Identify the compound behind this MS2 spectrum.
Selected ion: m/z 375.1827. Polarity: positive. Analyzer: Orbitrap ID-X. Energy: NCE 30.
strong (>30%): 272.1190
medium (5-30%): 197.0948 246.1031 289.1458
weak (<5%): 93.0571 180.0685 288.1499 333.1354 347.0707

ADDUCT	[M+H]+
NEUTRAL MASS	374.1743
PRECURSOR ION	C22H23N4O2+
FRAGMENTS	289.1458 C18H17N4+; 272.1190 C18H14N3+; 246.1031 C16H12N3+
FORMULA	C22H22N4O2
RDBE	14
CLASS	Indoles and derivatives / N-alkylindoles
GROUPS	nitrile; carbamate; benzene ring; pyridine; indole
SMILES	CC(C)OC(=O)NC1Cc2c(n(Cc3ccccn3)c3ccc(C#N)cc23)C1
